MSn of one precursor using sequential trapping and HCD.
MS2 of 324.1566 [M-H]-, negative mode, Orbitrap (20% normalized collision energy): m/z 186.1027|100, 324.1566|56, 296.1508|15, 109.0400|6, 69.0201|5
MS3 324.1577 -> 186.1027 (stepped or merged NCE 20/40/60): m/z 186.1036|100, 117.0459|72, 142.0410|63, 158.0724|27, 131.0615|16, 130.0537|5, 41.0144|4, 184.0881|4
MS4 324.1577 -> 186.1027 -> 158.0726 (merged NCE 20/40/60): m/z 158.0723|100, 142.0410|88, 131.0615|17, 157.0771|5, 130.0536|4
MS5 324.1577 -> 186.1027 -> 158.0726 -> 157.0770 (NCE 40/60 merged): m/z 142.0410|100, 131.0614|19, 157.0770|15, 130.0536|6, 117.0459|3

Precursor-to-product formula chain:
C16H18N7O- -(C5H6N4O)-> C11H12N3- -(C2H4)-> C9H8N3-
Formula	C16H19N7O
Smiles	O=C(CCCn1cnnn1)N1CCCC1c1nc2ccccc2[nH]1
